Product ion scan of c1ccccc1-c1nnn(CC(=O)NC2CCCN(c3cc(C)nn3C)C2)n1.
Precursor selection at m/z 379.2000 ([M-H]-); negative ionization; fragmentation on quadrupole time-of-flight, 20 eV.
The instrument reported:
mz,intensity
102.0355,279
104.0511,148
145.0522,73
159.0676,999
379.2002,369
